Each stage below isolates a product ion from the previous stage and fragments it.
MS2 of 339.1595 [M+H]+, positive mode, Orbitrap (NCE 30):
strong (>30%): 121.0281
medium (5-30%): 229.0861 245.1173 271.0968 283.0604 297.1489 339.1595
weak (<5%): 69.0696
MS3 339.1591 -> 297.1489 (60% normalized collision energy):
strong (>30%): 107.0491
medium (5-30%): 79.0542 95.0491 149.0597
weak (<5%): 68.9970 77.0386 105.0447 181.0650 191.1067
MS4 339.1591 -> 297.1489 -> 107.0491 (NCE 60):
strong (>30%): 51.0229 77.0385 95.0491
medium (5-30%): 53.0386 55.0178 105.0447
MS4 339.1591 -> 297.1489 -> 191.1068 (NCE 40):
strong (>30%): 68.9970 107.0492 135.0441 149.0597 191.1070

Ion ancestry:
C21H23O4+ -(C2H2O)-> C19H21O3+ -(C12H14O2)-> C7H7O+
C21H23O4+ -(C2H2O)-> C19H21O3+ -(C7H6O)-> C12H15O2+
Formula	C21H22O4
Smiles	C=CC(C)(C)c1cc(C=CC(=O)c2ccc(OC)cc2)c(O)cc1O
